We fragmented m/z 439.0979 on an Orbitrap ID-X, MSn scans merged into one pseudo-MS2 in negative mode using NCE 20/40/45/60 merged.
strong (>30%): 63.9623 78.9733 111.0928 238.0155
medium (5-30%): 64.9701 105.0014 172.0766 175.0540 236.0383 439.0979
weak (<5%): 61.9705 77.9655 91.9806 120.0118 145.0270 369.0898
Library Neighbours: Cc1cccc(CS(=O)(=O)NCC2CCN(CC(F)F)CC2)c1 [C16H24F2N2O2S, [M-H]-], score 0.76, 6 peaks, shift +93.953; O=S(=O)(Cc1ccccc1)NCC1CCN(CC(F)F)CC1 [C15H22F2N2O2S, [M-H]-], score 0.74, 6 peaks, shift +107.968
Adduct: [M-H]-
Formula: C17H23F3N2O4S2
Smiles: C1CN(S(=O)(=O)C2CC2)CCC1CNS(=O)(=O)Cc1ccc(C(F)(F)F)cc1
